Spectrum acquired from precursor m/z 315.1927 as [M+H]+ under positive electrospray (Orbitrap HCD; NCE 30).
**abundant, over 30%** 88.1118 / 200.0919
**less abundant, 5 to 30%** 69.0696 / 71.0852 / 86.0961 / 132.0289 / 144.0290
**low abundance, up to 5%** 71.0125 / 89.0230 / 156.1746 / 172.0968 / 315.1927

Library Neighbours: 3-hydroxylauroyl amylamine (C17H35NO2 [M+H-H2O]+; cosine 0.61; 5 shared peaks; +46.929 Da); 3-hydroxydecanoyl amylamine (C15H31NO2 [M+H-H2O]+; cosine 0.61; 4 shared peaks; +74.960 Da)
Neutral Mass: 314.1842
Formula: C15H26N2O5
Fragments: 200.0919 C9H14NO4+, 144.0290 C5H6NO4+, 132.0289 C4H6NO4+, 89.0230 C3H5O3+, 88.1118 C5H14N+, 86.0961 C5H12N+, 71.0852 C5H11+, 69.0696 C5H9+
Diagnostic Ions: 86.0961 = leucine/isoleucine immonium
Class: Carboxylic acids and derivatives / Amino acids, peptides, and analogues
Smiles: C(=O)(NCCC(C)C)C(CC(C)C)NC(=O)C1OC1C(=O)O
Name: e-64c
